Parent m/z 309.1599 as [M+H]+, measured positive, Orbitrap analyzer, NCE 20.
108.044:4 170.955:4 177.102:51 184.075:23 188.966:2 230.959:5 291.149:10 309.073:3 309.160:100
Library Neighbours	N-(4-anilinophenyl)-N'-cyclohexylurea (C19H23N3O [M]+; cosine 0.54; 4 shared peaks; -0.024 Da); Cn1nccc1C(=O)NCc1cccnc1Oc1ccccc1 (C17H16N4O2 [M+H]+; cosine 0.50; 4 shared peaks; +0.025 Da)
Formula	C19H20N2O2
Fragments	291.149 C19H19N2O+; 184.075 C12H10NO+; 177.102 C10H13N2O+
Neutral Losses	H2O (water) to 291.149
Groups	amide; lactam; benzene ring
Smiles	O=C(CCc1ccccc1)Nc1cccc(N2CCCC2=O)c1
